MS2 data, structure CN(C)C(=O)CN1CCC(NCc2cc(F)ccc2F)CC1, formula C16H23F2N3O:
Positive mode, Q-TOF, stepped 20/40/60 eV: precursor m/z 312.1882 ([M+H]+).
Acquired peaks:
96.082 478
115.088 42
124.077 56
127.036 149
169.134 467
196.094 168
239.136 187
312.189 999
Ion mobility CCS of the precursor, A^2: 171.1
